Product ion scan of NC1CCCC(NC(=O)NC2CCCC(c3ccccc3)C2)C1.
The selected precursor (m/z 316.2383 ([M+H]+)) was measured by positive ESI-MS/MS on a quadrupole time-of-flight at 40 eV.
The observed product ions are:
peak_mz | relative abundance | ion
79.0550 | 83 | C6H7+
81.0708 | 610 | C6H9+
91.0548 | 867 | C7H7+
98.0971 | 473 | C6H12N+
115.1233 | 156 | C6H15N2+
141.1031 | 999 | C7H13N2O+
159.1178 | 228 | C12H15+
176.1441 | 111 | C12H18N+
CCS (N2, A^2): 186.0
